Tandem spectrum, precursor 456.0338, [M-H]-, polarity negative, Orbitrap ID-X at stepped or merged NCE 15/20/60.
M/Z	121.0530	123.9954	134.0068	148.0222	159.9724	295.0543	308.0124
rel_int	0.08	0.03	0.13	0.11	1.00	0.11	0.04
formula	C22H17Cl2N3O2S
smiles	Cc1cc(OCc2nc3ccccc3s2)ccc1NC(=O)Nc1ccc(Cl)c(Cl)c1
name	diflapolin
